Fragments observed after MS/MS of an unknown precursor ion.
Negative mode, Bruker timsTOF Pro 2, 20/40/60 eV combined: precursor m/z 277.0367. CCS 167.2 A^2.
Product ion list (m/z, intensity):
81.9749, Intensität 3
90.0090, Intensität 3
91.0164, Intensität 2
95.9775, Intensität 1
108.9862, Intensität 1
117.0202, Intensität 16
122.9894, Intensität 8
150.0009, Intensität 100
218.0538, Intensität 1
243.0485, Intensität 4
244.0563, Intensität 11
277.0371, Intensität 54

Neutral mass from [M-H]-: 277.0367 + 1.0073 = 278.0440 Da.
Candidates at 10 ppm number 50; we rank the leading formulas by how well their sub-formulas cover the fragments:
C12H8F2N4S +0.7 ppm, 95%
C9H9F3N4OS -3.4 ppm, 84%
C7H11F4N2O3P -1.3 ppm, 83%
C7H11FN6OS2 +7.2 ppm, 83%
C7H12ClN6O2P -2.9 ppm, 78%
The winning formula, C12H8F2N4S, shows a +0.7 ppm deviation and RDBE 10.
Reading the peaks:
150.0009 C5H2N4S-, loss of C7H5F2
117.0202 C5HN4-, loss of C7H6F2S
Which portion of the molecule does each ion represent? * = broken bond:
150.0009 *Sc1ncnc2[nH]cnc12
117.0202 *c1ncnc2[nH]cnc12
Identity: 6-{[(3,5-difluorophenyl)methyl]sulfanyl}-9H-purine, C12H8F2N4S, structure Fc1cc(F)cc(CSc2ncnc3[nH]cnc23)c1.
